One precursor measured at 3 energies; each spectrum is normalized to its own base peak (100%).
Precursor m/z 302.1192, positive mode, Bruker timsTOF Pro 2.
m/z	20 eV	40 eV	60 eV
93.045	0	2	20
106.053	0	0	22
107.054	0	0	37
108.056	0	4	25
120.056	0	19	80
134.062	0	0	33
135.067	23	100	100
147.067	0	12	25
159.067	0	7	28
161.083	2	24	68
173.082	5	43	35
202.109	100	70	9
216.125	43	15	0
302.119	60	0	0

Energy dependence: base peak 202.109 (C10H12N5+) at low CE -> 135.067 (C6H7N4+) at high CE.
PRECURSOR_TYPE: [M+H]+
Base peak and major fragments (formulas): 216.125 C11H14N5+, 202.109 C10H12N5+, 173.082 C9H9N4+, 161.083 C8H9N4+, 159.067 C8H7N4+, 147.067 C7H7N4+, 135.067 C6H7N4+, 120.056 C6H6N3+
Suggest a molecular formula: C13H15N7S
Structure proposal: c1cn2nc(NC3CCN(Cc4csnn4)C3)ccc2n1
Which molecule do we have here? N-{imidazo[1,2-b]pyridazin-6-yl}-1-[(1,2,3-thiadiazol-4-yl)methyl]pyrrolidin-3-amine
